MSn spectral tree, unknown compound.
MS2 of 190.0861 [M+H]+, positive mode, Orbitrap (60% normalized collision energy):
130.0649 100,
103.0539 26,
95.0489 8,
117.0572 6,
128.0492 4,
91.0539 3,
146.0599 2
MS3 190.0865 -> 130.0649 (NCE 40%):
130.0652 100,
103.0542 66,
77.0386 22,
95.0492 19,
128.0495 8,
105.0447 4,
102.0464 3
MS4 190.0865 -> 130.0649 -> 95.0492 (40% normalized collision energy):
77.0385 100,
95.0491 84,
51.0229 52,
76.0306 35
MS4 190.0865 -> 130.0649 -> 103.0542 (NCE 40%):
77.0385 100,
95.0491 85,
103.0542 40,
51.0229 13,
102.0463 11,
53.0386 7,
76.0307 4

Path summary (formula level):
C11H12NO2+ -(C2H4O2)-> C9H8N+ -(CHN)-> C8H7+
1. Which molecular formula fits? C11H11NO2
2. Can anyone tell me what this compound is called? 3-(1H-indol-1-yl)propanoic acid
3. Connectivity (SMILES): O=C(O)CCn1ccc2ccccc21
